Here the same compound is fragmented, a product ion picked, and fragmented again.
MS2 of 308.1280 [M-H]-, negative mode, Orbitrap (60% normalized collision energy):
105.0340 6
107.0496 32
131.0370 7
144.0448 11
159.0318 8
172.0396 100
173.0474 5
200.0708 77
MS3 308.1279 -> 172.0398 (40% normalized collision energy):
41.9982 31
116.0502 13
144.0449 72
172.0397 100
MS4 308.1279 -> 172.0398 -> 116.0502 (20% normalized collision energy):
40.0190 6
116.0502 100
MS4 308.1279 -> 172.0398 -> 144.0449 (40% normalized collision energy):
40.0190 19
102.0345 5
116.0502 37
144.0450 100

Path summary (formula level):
C19H18NO3- -(C9H12O)-> C10H6NO2- -(C2O2)-> C8H6N-
C19H18NO3- -(C9H12O)-> C10H6NO2- -(CO)-> C9H6NO-
Q: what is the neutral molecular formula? C19H19NO3. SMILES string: O=c1c(CCCOCc2ccccc2)c(O)[nH]c2ccccc12.
